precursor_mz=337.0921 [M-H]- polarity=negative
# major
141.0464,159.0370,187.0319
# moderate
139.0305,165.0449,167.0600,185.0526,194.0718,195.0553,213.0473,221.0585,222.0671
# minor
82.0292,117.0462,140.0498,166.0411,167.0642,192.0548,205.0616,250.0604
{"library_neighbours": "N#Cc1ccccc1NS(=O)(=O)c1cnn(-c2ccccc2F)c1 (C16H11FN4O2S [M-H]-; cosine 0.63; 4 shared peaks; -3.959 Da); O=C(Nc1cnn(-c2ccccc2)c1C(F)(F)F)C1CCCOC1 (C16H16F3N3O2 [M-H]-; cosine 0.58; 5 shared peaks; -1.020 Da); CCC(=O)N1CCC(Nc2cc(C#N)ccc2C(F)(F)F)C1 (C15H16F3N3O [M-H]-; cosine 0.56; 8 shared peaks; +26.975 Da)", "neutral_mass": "338.0991", "formula": "C15H13F3N4O2", "smiles": "O=C1CC(C(=O)Nc2cnn(-c3ccccc3)c2C(F)(F)F)CN1", "name": "5-oxo-N-[1-phenyl-5-(trifluoromethyl)-1H-pyrazol-4-yl]pyrrolidine-3-carboxamide", "instrument": "Bruker timsTOF Pro 2", "collision_energy": "60 eV", "ccs": "175.5"}
